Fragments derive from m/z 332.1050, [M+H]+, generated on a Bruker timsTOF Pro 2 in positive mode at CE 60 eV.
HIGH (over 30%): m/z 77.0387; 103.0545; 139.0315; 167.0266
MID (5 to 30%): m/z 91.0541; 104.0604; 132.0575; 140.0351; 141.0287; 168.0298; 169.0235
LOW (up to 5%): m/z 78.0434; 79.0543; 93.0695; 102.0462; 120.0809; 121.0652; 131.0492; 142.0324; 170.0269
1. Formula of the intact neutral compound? C18H18ClNO3
2. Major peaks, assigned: 167.0266 C9H8ClO+, 139.0315 C8H8Cl+, 120.0809 C8H10N+, 103.0545 C8H7+, 102.0462 C8H6+, 91.0541 C7H7+, 79.0543 C6H7+, 77.0387 C6H5+
3. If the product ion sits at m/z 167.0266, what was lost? C9H11NO2
4. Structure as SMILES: O=C(Cc1cc(Cl)cc2c1OCC2)NC(CO)c1ccccc1
